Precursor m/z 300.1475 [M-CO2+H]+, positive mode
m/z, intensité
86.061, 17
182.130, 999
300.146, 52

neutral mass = 343.1314
formula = C13H21N5O4S
fragments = 182.130 C9H16N3O+
smiles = Cn1cc(C(=O)N2CCN(S(=O)(=O)N3CCOCC3)CC2)cn1
instrument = Bruker timsTOF Pro 2
collision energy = 20 eV
ccs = 177.6
